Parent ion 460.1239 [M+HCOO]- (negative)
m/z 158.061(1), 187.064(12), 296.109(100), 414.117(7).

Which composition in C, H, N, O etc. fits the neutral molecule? C22H22FNO4S. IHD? 12. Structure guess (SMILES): C1CS(=O)(=O)CC1N(Cc1ccc(F)cc1)C(=O)Cc1coc2cc(C)ccc12. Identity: N-(1,1-dioxo-1lambda6-thiolan-3-yl)-N-[(4-fluorophenyl)methyl]-2-(6-methyl-1-benzofuran-3-yl)acetamide. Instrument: Bruker timsTOF Pro 2. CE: 20/40/60 eV combined. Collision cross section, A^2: 201.8.
